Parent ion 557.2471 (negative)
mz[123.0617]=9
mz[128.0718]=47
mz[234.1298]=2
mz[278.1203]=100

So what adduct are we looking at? [2M-H]-. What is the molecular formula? C15H18FNO3. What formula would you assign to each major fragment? 278.1203 C15H17FNO3-; 128.0718 C6H10NO2-; 123.0617 C8H8F-. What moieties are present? carboxylic acid; amide; benzene ring; piperidine; aryl fluoride. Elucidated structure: CC(C(=O)N1CCCC(C(=O)O)C1)c1cccc(F)c1. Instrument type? Bruker timsTOF Pro 2. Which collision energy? stepped 20/40/60 eV. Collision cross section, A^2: 226.5.
